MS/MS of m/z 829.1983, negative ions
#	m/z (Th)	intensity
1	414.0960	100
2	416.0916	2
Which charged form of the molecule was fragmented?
[2M-H]-
How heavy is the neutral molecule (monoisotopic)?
415.1024
What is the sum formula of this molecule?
C20H21N3O3S2
MS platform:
Bruker timsTOF Pro 2
Collision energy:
20/40/60 eV combined
CCS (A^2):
269.7
